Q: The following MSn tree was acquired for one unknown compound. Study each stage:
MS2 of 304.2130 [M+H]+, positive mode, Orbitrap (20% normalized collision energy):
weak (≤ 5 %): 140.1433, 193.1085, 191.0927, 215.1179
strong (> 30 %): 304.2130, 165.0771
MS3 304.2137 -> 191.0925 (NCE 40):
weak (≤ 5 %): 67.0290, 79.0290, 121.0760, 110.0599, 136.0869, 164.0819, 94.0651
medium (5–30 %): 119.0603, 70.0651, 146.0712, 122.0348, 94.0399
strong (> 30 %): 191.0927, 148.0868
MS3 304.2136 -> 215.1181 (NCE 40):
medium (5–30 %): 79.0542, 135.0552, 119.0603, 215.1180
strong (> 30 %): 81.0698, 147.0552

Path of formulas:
C16H26N5O+ -(C7H15N)-> C9H11N4O+
formula: C16H25N5O
smiles: NC(=O)c1cc(N2CCN(CC3CCCCC3)CC2)ncn1
